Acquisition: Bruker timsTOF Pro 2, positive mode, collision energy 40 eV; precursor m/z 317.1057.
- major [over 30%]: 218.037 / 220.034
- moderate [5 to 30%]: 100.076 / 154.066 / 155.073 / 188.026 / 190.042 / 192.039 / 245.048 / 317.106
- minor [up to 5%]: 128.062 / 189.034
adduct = [M+H]+
formula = C17H17ClN2O2
smiles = CC1C(O)CCN1C(=O)c1cncc(-c2ccc(Cl)cc2)c1
